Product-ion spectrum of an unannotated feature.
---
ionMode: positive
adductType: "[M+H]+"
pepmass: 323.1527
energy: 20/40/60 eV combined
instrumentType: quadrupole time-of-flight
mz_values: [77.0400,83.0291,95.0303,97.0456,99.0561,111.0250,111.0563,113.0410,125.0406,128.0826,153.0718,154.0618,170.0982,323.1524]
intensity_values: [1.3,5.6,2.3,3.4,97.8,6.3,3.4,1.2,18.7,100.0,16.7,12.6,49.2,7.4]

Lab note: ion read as [M+H]+, so M = 323.1527 - 1.0073 = 322.1454 Da.
Mass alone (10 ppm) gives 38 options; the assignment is C15H19FN4O3, error +4.1 ppm, RDBE 8.
Key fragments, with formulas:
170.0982 C9H13FNO+, loss of C6H7N3O2
153.0718 C9H10FO+, loss of C6H10N4O2
128.0826 C5H10N3O+, loss of C10H10FNO2
125.0406 C7H6FO+, loss of C8H14N4O2
111.0250 C6H4FO+, loss of C9H16N4O2
99.0561 C4H7N2O+, loss of C11H13FN2O2
83.0291 C5H4F+, loss of C10H16N4O3
Verdict: 1-[1-(2-fluorophenoxy)propan-2-yl]-3-[2-(3-methyl-1,2,4-oxadiazol-5-yl)ethyl]urea, formula C15H19FN4O3, SMILES Cc1noc(CCNC(=O)NC(C)COc2ccccc2F)n1.
Any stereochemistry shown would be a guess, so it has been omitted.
